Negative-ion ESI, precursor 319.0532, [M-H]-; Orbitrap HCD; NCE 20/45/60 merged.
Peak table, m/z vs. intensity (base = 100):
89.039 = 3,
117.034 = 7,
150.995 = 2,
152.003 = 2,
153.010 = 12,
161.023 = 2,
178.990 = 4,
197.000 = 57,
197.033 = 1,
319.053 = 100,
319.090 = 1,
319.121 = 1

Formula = C17H14ClFO3
Groups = ester, phenol, benzene ring, aryl fluoride, aryl chloride
Smiles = c1cc(F)ccc1CCOC(=O)C=Cc1ccc(Cl)c(O)c1
Name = (E)-4-FLUOROPHENETHYL 3-(4-CHLORO-3-HYDROXYPHENYL)ACRYLATE
